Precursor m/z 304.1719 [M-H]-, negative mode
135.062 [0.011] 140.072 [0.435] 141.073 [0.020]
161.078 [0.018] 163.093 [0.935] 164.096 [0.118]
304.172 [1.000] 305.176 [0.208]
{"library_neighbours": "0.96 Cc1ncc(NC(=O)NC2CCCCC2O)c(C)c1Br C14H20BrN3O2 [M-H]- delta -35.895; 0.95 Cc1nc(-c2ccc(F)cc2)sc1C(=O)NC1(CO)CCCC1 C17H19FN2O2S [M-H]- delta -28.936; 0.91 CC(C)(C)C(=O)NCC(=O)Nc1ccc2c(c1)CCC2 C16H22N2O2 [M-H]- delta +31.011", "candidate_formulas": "C18H24FNO2 (+0.2 ppm), C13H24F5NO (+4.5 ppm), C11H21F2N7O (+5.3 ppm), C18H27NOS (-7.1 ppm), C16H23F4N (+8.2 ppm); 13 CHNOPSFCl formulas within 10 ppm", "formula": "C18H24FNO2", "smiles": "O=C(NCC1CCCC1O)C1(c2cccc(F)c2)CCCC1", "instrument": "Bruker timsTOF Pro 2", "collision_energy": "stepped 20/40/60 eV", "ccs": "173.1"}
